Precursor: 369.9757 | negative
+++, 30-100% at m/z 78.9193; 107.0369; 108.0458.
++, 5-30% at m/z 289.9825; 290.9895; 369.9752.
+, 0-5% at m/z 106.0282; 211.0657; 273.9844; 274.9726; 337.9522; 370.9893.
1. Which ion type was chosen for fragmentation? [M-H]-
2. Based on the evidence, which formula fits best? C14H14BrNO4S
3. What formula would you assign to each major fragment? 108.0458 C6H6NO-; 78.9193 Br-
4. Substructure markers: 78.9193 = bromide
5. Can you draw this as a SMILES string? O=S(=O)(Nc1cccc(O)c1)c1cc(Br)c(C)cc1OC
6. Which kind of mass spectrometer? Bruker timsTOF Pro 2
7. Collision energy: 40 eV
8. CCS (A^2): 172.3
